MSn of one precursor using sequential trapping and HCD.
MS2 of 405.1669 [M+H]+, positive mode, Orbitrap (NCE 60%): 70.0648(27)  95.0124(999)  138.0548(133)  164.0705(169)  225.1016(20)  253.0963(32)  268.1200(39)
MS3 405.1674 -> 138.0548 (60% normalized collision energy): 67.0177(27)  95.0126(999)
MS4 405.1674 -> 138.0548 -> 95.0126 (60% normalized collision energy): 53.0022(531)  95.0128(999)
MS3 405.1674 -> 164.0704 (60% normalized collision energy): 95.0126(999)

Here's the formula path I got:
C21H21N6O3+ -(C14H13N5O)-> C7H8NO2+ -(C2H5N)-> C5H3O2+
C21H21N6O3+ -(C12H11N5O)-> C9H10NO2+
FORMULA: C21H20N6O3
SMILES: COc1ccc(-n2ncc3c(N4CCN(C(=O)c5ccco5)CC4)ncnc32)cc1
